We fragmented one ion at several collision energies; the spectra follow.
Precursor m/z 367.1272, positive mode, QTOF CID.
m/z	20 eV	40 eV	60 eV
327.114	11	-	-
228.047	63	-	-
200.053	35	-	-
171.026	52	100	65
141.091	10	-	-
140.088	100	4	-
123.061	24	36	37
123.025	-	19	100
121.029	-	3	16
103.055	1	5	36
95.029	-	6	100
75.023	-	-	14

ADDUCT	[M+H]+
FRAGMENTS	327.114 C18H16FN2O3+; 228.047 C10H8F2NO3+; 123.025 C7H4FO+; 121.029 C7H5O2+; 103.055 C8H7+; 95.029 C6H4F+; 75.023 C6H3+
FORMULA	C18H17F3N2O3
SMILES	O=C(CNC(=O)c1ccccc1OC(F)F)NCCc1ccccc1F
